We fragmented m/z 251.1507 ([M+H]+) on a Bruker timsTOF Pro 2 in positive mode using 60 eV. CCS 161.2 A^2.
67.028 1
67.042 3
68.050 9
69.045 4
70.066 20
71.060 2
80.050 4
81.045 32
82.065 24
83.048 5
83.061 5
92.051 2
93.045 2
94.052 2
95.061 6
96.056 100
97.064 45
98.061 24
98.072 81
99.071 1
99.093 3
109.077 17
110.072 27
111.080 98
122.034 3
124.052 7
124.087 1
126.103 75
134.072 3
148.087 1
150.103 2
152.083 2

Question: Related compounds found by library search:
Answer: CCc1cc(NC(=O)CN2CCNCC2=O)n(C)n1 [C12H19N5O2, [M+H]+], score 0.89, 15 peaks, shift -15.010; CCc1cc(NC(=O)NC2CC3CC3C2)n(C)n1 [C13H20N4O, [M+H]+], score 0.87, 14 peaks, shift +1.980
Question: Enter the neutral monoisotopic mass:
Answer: 250.1430
Question: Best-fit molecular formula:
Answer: C12H18N4O2
Question: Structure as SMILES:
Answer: CCc1cc(NC(=O)C2CCCC(=O)N2)n(C)n1
